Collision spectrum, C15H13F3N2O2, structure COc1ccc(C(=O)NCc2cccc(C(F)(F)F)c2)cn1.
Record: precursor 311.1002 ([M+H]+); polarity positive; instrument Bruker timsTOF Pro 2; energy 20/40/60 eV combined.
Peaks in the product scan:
strong (>30%): 159.0425 311.1009
medium (5-30%): 78.0342 122.0247 136.0403 138.0553 248.0887
